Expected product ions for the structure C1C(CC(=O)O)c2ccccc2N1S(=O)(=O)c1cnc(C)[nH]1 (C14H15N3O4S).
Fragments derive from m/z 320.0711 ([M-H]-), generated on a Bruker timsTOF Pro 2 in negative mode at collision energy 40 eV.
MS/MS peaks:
mass_to_charge = [65.016,80.039,81.046,95.026,96.034,144.000,145.008]
rel_int = [2,61,18,11,100,39,3]
Collision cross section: 163.8
